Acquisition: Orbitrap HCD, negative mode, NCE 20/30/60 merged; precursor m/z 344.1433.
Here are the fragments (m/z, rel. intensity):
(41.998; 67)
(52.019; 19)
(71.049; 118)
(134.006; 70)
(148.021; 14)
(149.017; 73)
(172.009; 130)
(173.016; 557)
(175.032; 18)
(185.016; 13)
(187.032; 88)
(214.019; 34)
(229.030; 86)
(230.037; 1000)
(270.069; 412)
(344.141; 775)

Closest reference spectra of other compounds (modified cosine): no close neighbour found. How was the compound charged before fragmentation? [M-H]-. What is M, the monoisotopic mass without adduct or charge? 345.1511. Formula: C18H23N3O2S. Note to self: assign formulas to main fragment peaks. 173.016 C9H5N2S-; 172.009 C9H4N2S-; 71.049 C4H7O-. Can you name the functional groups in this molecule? ketone, benzene ring, thiazole. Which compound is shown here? (Chimeric precursor selection). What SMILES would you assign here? CCCCOCCCN1CC(=O)C(c2nc3ccccc3s2)=C1N.
